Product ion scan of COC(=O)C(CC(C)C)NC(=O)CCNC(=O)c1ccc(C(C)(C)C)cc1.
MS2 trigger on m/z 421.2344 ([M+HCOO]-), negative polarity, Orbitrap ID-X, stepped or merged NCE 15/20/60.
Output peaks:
major, over 30%	44.9977 [CHO2-] 343.2004 [C20H27N2O3-]
moderate, 5 to 30%	41.9982 [CNO-] 154.0868 [C8H12NO2-] 166.0861 [C9H12NO2-] 176.1071 [C11H14NO-] 375.2264 [C21H31N2O4-]
minor, up to 5%	110.0972 [C7H12N-]
